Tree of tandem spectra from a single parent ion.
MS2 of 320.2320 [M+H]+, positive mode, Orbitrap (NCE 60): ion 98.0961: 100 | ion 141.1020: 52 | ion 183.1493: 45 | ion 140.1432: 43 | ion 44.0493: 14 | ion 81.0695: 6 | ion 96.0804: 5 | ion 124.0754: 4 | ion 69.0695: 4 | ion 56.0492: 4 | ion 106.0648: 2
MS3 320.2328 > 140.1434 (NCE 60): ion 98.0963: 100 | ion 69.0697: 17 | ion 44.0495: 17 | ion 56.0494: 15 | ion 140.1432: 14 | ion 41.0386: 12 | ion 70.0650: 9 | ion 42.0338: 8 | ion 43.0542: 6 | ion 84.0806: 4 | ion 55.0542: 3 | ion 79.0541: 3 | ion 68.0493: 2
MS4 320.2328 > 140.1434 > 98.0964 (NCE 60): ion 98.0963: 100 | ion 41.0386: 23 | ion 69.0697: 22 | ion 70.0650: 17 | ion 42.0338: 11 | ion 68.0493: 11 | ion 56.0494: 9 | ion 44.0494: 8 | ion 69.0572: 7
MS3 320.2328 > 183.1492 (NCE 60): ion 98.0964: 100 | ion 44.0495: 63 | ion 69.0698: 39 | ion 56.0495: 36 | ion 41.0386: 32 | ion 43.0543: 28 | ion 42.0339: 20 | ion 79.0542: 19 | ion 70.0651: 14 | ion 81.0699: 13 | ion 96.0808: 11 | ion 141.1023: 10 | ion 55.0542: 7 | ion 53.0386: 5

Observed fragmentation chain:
C18H30N3O2+ -(C9H12N2O2)-> C9H18N+ -(C3H6)-> C6H12N+
C18H30N3O2+ -(C8H11NO)-> C10H19N2O+
formula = C18H29N3O2
smiles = CC(C)N1CCC(CNC(=O)NCCOc2ccccc2)CC1
